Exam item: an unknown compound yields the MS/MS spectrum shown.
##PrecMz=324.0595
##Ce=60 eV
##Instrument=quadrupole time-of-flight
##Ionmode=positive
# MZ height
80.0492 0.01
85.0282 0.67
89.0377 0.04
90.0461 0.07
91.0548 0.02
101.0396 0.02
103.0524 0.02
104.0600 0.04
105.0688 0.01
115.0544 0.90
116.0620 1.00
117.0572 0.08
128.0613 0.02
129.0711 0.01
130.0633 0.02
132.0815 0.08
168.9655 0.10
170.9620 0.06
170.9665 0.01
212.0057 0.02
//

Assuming [M+H]+, subtracting the adduct gives 324.0595 - 1.0073 = 323.0522 Da for the neutral.
Allowing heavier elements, C15H18BrNO2 fits at +0.4 ppm (RDBE 7).
The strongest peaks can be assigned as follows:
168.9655 C7H6Br+, loss of C8H13NO2
132.0815 C9H10N+, loss of C6H9BrO2
116.0620 C9H8+, loss of C6H11BrNO2
115.0544 C9H7+, loss of C6H12BrNO2
85.0282 C4H5O2+, loss of C11H14BrN
Substructures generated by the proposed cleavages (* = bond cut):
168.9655 *C(*)c1ccccc1Br
132.0815 *NC1CC1c1ccccc1*
116.0620 *c1ccccc1C1CC1*
115.0544 *c1ccccc1C1CC1*
Taken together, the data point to N-[2-(2-bromophenyl)cyclopropyl]-2-ethoxycyclopropane-1-carboxamide (C15H18BrNO2; CCOC1CC1C(=O)NC1CC1c1ccccc1Br).
